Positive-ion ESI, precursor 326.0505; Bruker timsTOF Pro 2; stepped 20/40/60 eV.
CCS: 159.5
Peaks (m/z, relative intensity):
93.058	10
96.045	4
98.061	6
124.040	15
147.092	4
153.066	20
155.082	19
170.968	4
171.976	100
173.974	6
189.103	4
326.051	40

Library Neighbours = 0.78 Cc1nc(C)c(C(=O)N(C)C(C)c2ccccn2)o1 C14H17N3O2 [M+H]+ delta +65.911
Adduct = [M+H]+
Formula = C13H16BrN3O2
Fragments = 171.976 C6H7BrN+; 170.968 C6H6BrN+; 155.082 C7H11N2O2+; 153.066 C7H9N2O2+; 124.040 C6H6NO2+; 98.061 C5H8NO+; 96.045 C5H6NO+; 93.058 C6H7N+
Groups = amide; aryl bromide
Smiles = Cc1nc(C)c(C(=O)N(C)Cc2cc(Br)cn2C)o1
